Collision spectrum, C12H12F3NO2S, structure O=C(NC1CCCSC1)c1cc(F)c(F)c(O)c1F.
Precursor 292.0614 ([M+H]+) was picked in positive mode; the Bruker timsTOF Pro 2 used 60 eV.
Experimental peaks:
(67.0540; 11) C5H7+
(73.0100; 9) C3H5S+
(101.0420; 100) C5H9S+
(103.0358; 10) C5H5F2+
(103.0388; 10)
Collision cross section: 157.9
